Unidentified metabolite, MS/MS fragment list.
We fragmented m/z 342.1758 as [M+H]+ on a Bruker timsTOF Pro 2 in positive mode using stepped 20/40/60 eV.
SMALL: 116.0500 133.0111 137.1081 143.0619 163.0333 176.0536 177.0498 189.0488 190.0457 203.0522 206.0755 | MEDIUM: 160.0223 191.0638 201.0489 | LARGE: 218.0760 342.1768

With [M+H]+ as the ion type, we get M = 342.1758 - 1.0073 = 341.1685.
38 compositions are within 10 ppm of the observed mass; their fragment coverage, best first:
C18H23N5S +3.2 ppm, 97%
C12H22F3N5O3 +3.1 ppm, 95%
C15H24FN5OS -0.1 ppm, 94%
Formula C18H23N5S matches the most product ion signal (+3.2 ppm, 10 rings plus double bonds).
Fragment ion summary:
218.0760 C11H12N3S+, loss of C7H12N2
201.0489 C11H9N2S+, loss of C7H15N3
191.0638 C10H11N2S+, loss of C8H13N3
189.0488 C10H9N2S+, loss of C8H15N3
Cleavage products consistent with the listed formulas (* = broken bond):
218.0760 *Cc1nc(N)c2c3c(sc2n1)CCCC3
201.0489 *Cc1nc(*)c2c3c(sc2n1)CCCC3
191.0638 *c1nc(*)c2c3c(sc2n1)CCCC3
189.0488 *c1nc(*)c2c3c(sc2n1)CCCC3
Spectrum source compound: CC1(C#N)CCN(Cc2nc(N)c3c4c(sc3n2)CCCC4)CC1, C18H23N5S.
